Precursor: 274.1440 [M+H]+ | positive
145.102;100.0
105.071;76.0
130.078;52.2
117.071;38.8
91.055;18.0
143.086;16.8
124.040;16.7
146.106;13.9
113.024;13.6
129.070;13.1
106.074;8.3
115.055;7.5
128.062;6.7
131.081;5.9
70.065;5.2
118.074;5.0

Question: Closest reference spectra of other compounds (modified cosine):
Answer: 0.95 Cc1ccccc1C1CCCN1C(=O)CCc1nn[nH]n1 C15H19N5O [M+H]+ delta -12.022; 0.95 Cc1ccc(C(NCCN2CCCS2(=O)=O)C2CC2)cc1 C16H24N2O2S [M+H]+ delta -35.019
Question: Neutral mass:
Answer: 273.1365
Question: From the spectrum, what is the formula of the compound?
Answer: C16H19NO3
Question: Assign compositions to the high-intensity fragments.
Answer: 145.102 C11H13+, 143.086 C11H11+, 130.078 C10H10+, 124.040 C6H6NO2+, 117.071 C9H9+, 113.024 C5H5O3+, 105.071 C8H9+, 91.055 C7H7+
Question: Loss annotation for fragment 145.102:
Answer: C5H7NO3
Question: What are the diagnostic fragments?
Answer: 91.055 = benzyl/tropylium, 70.065 = pyrrolinium (proline/pyrrolidine immonium)
Question: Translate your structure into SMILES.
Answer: Cc1ccccc1C1CCCN1C(=O)C1CC1C(=O)O
Question: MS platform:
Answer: Bruker timsTOF Pro 2
Question: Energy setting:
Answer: 40 eV
Question: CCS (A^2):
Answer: 161.4
